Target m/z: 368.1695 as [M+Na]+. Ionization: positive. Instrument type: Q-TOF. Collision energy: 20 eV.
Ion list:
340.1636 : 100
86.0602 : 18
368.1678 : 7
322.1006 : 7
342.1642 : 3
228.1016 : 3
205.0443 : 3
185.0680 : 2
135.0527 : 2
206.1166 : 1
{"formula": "C17H23N5O3", "smiles": "C#CCCC1(CCC(=O)N2CCOCC2c2noc(C(C)C)n2)N=N1", "name": "3-[3-(but-3-yn-1-yl)-3H-diazirin-3-yl]-1-{3-[5-(propan-2-yl)-1,2,4-oxadiazol-3-yl]morpholin-4-yl}propan-1-one"}
